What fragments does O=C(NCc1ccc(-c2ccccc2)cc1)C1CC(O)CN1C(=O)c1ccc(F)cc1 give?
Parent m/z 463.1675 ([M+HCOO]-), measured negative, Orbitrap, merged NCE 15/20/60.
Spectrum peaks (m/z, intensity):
417.162 [1.00] (C25H22FN2O3-)
44.998 [0.50]
190.067 [0.16] (C14H8N-)
95.030 [0.10] (C6H4F-)
138.035 [0.09]
82.029 [0.07] (C4H4NO-)
66.034 [0.07] (C4H4N-)
41.998 [0.06] (CNO-)
139.019 [0.03]
180.046 [0.03] (C9H7FNO2-)
163.056 [0.03] (C10H8FO-)
170.061 [0.02] (C11H8NO-)
